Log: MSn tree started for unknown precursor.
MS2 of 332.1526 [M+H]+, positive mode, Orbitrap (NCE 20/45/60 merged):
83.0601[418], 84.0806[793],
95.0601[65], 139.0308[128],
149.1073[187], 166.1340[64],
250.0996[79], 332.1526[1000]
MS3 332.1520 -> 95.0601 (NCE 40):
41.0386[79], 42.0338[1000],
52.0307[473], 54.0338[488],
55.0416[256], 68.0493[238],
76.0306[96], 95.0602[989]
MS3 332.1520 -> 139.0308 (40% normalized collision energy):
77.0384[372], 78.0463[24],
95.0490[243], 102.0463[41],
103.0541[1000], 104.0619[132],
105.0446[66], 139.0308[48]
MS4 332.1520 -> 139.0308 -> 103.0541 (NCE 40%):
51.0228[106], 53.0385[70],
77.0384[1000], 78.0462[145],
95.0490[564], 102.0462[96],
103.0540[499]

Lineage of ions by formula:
C18H23ClN3O+ -(C13H16ClNO)-> C5H7N2+
C18H23ClN3O+ -(C10H15N3O)-> C8H8Cl+ -(ClH)-> C8H7+
{"formula": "C18H22ClN3O", "smiles": "Cn1nccc1C1CCCCN1C(=O)CCc1cccc(Cl)c1"}
